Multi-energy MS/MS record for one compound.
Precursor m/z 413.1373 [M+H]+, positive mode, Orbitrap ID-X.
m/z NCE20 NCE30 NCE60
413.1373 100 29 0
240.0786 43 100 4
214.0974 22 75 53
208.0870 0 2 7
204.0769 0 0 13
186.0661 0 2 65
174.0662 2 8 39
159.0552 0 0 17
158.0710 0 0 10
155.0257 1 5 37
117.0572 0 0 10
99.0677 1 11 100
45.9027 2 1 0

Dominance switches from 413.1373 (C21H22ClN4O3+) to 99.0677 (C5H9NO+) across the collision energy range.
1. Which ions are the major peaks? 240.0786 C12H15ClNO2+; 214.0974 C12H12N3O+; 186.0661 C10H8N3O+; 174.0662 C9H8N3O+; 155.0257 C8H8ClO+; 117.0572 C8H7N+; 99.0677 C5H9NO+
2. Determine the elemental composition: C21H21ClN4O3
3. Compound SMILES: Cc1cc(OCC(=O)NCCCn2nc(-c3ccncc3)ccc2=O)ccc1Cl
